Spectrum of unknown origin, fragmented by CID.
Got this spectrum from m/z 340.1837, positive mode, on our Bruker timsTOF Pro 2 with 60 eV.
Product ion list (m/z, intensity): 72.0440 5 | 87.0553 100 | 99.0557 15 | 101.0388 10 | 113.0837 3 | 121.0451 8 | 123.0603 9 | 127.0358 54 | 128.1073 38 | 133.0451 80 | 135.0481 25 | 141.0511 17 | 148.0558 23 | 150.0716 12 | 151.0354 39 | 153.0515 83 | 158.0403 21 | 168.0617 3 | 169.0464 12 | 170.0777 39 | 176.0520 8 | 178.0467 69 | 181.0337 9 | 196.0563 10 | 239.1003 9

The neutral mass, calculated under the [M+H]+ assumption, is 340.1837 - 1.0073 = 339.1764 Da.
Against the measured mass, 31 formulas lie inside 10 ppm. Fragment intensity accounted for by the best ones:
C12H29N5O2S2 +0.5 ppm, 82%
C17H23F2N3O2 +1.7 ppm, 96%
C11H25N5O7 +3.0 ppm, 75%
Annotation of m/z 133.0451 as C9H6F+ requires C17H23F2N3O2; C12H29N5O2S2 cannot supply it.
The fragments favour C17H23F2N3O2 (+1.7 ppm; RDBE 7).
Explaining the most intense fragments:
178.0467 C10H6F2N+, loss of C7H18N2O2
170.0777 C9H10F2N+, loss of C8H14N2O2
153.0515 C9H7F2+, loss of C8H17N3O2
151.0354 C9H5F2+, loss of C8H19N3O2
135.0481 C8H6FN+, loss of C9H18FN2O2
133.0451 C9H6F+, loss of C8H18FN3O2
128.1073 C7H14NO+, loss of C10H10F2N2O
127.0358 C7H5F2+, loss of C10H19N3O2
87.0553 C3H7N2O+, loss of C14H17F2NO
Which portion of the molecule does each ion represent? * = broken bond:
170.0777 *N1CCc2c(F)ccc(F)c2C1
153.0515 *CCc1c(F)ccc(F)c1C*
151.0354 *CCc1c(F)ccc(F)c1C*
128.1073 *CCNC(=O)C(C)(C)C
Final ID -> CC(C)(C)C(=O)NCCNC(=O)N1CCc2c(F)ccc(F)c2C1 | C17H23F2N3O2
